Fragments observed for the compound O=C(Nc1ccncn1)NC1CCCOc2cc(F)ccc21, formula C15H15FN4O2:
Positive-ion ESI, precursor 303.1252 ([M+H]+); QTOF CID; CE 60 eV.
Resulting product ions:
Intense (over 30%): 96.0558 | Moderate (5 to 30%): 69.0449; 109.0450; 125.0408; 79.0291 | Faint (up to 5%): 150.0482; 115.0546
